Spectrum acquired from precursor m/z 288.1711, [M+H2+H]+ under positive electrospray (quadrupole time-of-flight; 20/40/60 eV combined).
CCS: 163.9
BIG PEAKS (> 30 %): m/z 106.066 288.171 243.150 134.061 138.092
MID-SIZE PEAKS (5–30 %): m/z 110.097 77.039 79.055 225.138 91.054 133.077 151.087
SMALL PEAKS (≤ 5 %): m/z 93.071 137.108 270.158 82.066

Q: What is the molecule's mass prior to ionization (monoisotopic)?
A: 285.1477
Q: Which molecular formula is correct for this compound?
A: C16H19N3O2
Q: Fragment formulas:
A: 243.150 C15H19N2O+, 134.061 C8H8NO+, 106.066 C7H8N+
Q: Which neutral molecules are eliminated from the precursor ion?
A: CH3NO (formamide (or NH3 + CO)) to 243.150
Q: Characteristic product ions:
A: 77.039 = phenyl
Q: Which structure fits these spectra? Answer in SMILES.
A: C1CCC(CC(N)=O)CN1C(=O)c1cccc2cc[nH]c12
Q: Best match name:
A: 2-[1-(1H-indole-7-carbonyl)piperidin-3-yl]acetamide
